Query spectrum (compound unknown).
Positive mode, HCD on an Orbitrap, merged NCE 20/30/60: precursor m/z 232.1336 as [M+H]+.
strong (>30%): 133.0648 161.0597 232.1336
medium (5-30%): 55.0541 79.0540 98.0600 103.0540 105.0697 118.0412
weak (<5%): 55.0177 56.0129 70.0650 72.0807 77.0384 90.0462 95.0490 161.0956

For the [M+H]+ case the neutral comes to 232.1336 - 1.0073 = 231.1263 Da.
Against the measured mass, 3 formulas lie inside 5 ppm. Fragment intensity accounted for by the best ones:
C7H17N7S -1.3 ppm, 58%
C14H17NO2 +1.7 ppm, 100%
C11H18FNO3 -3.2 ppm, 19%
Discriminating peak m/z 133.0648: C14H17NO2 explains as C9H9O+; C7H17N7S has no candidate.
Best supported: C14H17NO2, mass error +1.7 ppm, RDBE 7.
The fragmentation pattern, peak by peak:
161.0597 C10H9O2+, loss of pyrrolidine (C4H9N)
133.0648 C9H9O+, loss of C5H9NO
118.0412 C8H6O+, loss of C6H12NO
98.0600 C5H8NO+, loss of C9H10O
55.0541 C4H7+, loss of C10H11NO2
The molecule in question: Piperlotine A (C14H17NO2), SMILES COc1ccc(C=CC(=O)N2CCCC2)cc1.
Occurs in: Piper sarmentosum, Piper lolot
